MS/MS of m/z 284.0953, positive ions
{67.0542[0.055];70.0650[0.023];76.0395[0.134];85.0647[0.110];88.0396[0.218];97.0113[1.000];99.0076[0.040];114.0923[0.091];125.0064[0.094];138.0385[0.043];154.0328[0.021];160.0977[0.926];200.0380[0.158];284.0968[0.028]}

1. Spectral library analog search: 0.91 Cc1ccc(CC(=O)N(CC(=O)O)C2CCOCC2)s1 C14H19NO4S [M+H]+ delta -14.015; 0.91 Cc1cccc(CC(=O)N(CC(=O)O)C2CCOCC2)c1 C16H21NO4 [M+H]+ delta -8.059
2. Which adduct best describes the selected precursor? [M+H]+
3. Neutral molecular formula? C13H17NO4S
4. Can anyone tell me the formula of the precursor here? C13H18NO4S+
5. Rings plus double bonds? 6
6. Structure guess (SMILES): O=C(O)CN(C(=O)Cc1cccs1)C1CCOCC1
7. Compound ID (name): 2-[N-(oxan-4-yl)-2-(thiophen-2-yl)acetamido]acetic acid
8. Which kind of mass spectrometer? Bruker timsTOF Pro 2
9. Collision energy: stepped 20/40/60 eV
10. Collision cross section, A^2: 161.9
